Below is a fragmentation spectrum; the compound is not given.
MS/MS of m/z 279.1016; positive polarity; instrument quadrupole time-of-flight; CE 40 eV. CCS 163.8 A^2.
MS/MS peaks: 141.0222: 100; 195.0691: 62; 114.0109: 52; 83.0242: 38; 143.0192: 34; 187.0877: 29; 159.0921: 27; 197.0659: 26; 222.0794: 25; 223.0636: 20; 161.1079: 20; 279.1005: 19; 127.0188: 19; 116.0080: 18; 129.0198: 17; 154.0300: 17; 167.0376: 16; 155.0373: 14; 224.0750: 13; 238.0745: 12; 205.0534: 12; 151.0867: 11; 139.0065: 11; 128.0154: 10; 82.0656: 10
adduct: [M+H]+
formula: C13H15ClN4O
smiles: n1ccc(N2CCC(c3nc(C)no3)CC2)c(Cl)c1
